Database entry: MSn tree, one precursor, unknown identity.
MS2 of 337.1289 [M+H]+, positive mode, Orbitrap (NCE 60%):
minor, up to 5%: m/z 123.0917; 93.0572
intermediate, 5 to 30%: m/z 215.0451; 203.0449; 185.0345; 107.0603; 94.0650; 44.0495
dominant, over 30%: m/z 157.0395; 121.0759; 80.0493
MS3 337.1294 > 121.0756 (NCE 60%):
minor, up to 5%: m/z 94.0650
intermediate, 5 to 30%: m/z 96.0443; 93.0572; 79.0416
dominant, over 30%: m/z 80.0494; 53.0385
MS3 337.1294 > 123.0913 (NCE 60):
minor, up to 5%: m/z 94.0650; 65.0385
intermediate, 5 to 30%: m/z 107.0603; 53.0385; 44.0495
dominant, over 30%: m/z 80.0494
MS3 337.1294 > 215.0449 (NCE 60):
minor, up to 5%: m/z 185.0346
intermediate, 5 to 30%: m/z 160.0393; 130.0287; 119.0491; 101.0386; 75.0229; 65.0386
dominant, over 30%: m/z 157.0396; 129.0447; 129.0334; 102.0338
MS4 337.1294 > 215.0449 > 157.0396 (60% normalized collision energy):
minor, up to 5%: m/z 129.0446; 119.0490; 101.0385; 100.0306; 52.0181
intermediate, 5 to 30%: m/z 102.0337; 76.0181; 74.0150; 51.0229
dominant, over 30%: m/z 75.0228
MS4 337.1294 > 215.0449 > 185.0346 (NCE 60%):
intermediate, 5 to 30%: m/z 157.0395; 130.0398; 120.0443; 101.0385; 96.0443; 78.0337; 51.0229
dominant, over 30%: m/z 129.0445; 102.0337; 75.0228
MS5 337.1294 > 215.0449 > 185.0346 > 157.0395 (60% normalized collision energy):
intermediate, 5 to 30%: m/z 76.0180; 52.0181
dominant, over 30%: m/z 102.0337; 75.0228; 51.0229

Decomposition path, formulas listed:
C18H17N4O3+ -(C11H8N2O3)-> C7H9N2+
C18H17N4O3+ -(C11H6N2O3)-> C7H11N2+
C18H17N4O3+ -(C7H10N2)-> C11H7N2O3+ -(C2H2O2)-> C9H5N2O+
C18H17N4O3+ -(C7H10N2)-> C11H7N2O3+ -(CH2O)-> C10H5N2O2+ -(CO)-> C9H5N2O+
Best-fit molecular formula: C18H16N4O3
Propose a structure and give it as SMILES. CN(Cc1ccncc1)C(=O)c1cn[nH]c1-c1ccc2c(c1)OCO2
